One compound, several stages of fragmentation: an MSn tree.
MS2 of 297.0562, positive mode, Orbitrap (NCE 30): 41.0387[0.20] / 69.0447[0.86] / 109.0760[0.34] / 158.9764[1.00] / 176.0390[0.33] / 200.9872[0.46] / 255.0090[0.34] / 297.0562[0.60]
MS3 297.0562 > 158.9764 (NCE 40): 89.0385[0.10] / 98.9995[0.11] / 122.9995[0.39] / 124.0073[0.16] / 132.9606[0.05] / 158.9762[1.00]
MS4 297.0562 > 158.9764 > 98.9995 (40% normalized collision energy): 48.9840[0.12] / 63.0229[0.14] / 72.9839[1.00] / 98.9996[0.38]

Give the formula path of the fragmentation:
C14H15Cl2N2O+ -(C7H10N2O)-> C7H5Cl2+ -(C2HCl)-> C5H4Cl+
ADDUCT	[M+H]+
FORMULA	C14H14Cl2N2O
NP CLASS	Alkaloids / Histidine alkaloids
SMILES	C=CCOC(Cn1ccnc1)c1ccc(Cl)cc1Cl
NAME	Enilconazole
REPORTED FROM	Ganoderma lucidum
